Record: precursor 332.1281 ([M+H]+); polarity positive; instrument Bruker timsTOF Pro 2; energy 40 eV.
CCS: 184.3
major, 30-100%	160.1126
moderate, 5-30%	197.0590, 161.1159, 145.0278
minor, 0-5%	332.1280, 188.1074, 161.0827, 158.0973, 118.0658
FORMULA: C16H18ClN5O
SMILES: Cc1ccccc1N1CCCC(Nc2ncnc(N)c2Cl)C1=O
